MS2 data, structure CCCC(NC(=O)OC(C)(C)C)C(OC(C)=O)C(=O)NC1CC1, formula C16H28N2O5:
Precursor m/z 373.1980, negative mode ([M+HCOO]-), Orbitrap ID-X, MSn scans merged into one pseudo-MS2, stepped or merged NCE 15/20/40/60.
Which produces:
41.998[18%] [CNO-] 44.998[47%] [CHO2-]
126.092[24%] [C7H12NO-] 140.035[36%] [C6H6NO3-]
167.119[100%] [C9H15N2O-] 194.082[22%] [C10H12NO3-]
209.129[42%] [C11H17N2O2-] 253.118[19%] [C12H17N2O4-]
